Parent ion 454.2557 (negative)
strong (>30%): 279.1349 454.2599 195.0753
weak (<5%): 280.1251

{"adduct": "[M+HCOO]-", "candidate_formulas": "C21H35N3O5 (-0.4 ppm), C20H41FNO2PS (-1.1 ppm), C18H36FN3O6 (-3.2 ppm), C21H44ClNS2 (-7.0 ppm), C21H36ClN5O (-8.2 ppm); 41 CHNOPSFCl formulas within 10 ppm", "formula": "C21H35N3O5", "fragments": "279.1349 C14H19N2O4-", "groups": "amide; alcohol; piperazine", "smiles": "CN(C)C(=O)C1CN(C(=O)CC2(O)CCCC2)CCN1C(=O)CC1(O)CCCC1", "instrument": "Bruker timsTOF Pro 2", "collision_energy": "stepped 20/40/60 eV", "ccs": "206.9"}
